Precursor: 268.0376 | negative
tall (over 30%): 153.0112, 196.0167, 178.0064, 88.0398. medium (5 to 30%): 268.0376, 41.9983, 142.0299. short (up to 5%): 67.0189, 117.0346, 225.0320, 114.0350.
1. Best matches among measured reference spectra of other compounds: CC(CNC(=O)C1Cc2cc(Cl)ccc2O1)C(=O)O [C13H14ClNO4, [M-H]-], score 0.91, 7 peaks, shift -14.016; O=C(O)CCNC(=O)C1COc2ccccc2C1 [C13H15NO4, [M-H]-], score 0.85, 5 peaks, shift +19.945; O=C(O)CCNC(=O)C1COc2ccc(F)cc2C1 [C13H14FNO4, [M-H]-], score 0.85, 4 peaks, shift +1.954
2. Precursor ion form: [M-H]-
3. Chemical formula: C12H12ClNO4
4. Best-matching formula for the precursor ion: C12H11ClNO4-
5. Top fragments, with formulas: 196.0167 C9H7ClNO2-; 178.0064 C9H5ClNO-; 153.0112 C8H6ClO-; 142.0299 C9H4NO-; 117.0346 C8H5O-; 88.0398 C3H6NO2-; 67.0189 C4H3O-; 41.9983 CNO-
6. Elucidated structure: O=C(O)CCNC(=O)C1Cc2cc(Cl)ccc2O1
7. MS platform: Orbitrap ID-X, MSn scans merged into one pseudo-MS2
8. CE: merged NCE 20/30/40/60
